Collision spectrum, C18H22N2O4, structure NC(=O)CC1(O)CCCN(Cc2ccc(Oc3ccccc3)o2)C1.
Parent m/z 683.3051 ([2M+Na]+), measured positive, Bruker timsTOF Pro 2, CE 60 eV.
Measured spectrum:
strong (>30%): 353.148 [C18H22N2NaO4+]
medium (5-30%): 173.059 [C11H9O2+] 294.110 [C16H17NNaO3+]
weak (<5%): 162.077
